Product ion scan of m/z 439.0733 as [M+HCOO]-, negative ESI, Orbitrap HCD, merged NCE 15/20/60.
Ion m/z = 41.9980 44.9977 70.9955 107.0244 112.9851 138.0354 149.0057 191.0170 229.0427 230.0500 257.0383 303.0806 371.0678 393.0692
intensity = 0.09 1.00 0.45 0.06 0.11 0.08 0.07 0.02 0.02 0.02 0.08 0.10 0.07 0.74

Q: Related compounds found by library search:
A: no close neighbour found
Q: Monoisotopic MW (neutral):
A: 394.0763
Q: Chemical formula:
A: C19H14F4N2OS
Q: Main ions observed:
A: 393.0692 C19H13F4N2OS-; 41.9980 CNO-
Q: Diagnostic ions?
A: 41.9980 = cyanate
Q: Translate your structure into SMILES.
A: c1(-c2nc(CCNC(=O)c3ccc(F)cc3)cs2)ccc(C(F)(F)F)cc1
